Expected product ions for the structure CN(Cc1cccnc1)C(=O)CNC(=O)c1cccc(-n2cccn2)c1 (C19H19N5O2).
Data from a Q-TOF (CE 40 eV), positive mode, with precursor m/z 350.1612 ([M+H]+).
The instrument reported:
(80.0499, 2)
(92.0498, 17)
(94.0655, 20)
(116.0500, 4)
(123.0922, 16)
(143.0609, 25)
(171.0558, 100)
